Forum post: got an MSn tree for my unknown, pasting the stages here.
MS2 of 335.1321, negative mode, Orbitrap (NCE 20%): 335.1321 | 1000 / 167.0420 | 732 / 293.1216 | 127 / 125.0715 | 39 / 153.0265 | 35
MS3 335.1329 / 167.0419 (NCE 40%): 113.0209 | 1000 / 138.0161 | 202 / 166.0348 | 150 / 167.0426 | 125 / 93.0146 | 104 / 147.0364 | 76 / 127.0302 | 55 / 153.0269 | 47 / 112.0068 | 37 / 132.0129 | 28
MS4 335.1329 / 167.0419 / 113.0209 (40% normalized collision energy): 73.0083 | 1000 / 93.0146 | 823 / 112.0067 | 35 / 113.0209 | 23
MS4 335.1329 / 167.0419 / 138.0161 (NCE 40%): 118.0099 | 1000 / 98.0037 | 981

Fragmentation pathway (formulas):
C16H17F2N4O2-, minus C8H12N2O2 gives C8H5F2N2-, minus C2H2N2 gives C6H3F2-
C16H17F2N4O2-, minus C8H12N2O2 gives C8H5F2N2-, minus CH3N gives C7H2F2N-
ADDUCT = [M-H]-
FORMULA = C16H18F2N4O2
SMILES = CC(=O)N1CCC(NC(=O)Cn2cnc3cc(F)c(F)cc32)CC1
